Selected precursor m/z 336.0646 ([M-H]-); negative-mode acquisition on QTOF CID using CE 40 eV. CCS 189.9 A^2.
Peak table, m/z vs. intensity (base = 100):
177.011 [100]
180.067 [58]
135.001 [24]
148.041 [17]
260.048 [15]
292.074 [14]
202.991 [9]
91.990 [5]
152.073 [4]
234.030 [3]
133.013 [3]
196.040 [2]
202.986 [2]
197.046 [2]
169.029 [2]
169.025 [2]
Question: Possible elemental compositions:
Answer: C16H16ClNO5 (+0.5 ppm), C20H10F3NO (+1.3 ppm), C9H14Cl2FN9 (-4.3 ppm), C12H12ClN7O3 (+8.5 ppm); 95 CHNOPSFCl formulas within 10 ppm
Question: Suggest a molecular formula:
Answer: C16H16ClNO5
Question: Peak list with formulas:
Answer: 292.074 C15H15ClNO3-; 260.048 C14H11ClNO2-; 180.067 C9H10NO3-; 177.011 C10H6ClO-; 148.041 C8H6NO2-
Question: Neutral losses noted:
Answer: CO2 (carbon dioxide) to 292.074
Question: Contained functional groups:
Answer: carboxylic acid; amide; methoxy; benzene ring; furan; aryl chloride
Question: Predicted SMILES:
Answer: COCCN(CC(=O)O)C(=O)c1ccc(-c2ccccc2Cl)o1
